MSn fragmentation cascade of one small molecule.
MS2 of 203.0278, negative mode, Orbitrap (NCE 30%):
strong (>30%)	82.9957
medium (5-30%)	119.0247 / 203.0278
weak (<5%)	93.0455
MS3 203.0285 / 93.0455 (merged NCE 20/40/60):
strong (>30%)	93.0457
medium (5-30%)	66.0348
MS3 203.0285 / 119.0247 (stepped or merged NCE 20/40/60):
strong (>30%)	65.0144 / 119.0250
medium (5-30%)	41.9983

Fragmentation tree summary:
C10H7N2OS-, minus C5H2OS gives C5H5N2-
C10H7N2OS-, minus C4H4S gives C6H3N2O-
Precursor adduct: [M-H]-. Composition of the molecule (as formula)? C10H8N2OS. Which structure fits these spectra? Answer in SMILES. O=C(Nc1cccnc1)c1cccs1.
